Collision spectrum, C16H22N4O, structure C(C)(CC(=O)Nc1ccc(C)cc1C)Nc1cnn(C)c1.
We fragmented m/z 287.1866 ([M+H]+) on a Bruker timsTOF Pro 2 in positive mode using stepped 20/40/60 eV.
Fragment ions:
81.045 = 21 [C4H5N2+]
82.053 = 28 [C4H6N2+]
83.061 = 82 [C4H7N2+]
95.061 = 42 [C5H7N2+]
97.077 = 55
107.074 = 76 [C7H9N+]
109.064 = 28
122.097 = 117 [C8H12N+]
124.088 = 999 [C6H10N3+]
164.108 = 260 [C10H14NO+]
Collision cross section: 173.1
